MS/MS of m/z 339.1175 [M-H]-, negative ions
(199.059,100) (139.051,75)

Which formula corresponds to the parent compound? C19H20N2O2S
Give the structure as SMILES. O=C(CNC(=O)C(Sc1ccccc1)c1ccccc1)NC1CC1
Can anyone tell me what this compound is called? N-[(cyclopropylcarbamoyl)methyl]-2-phenyl-2-(phenylsulfanyl)acetamide
MS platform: Bruker timsTOF Pro 2
CE: 20 eV
Collision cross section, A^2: 184.7
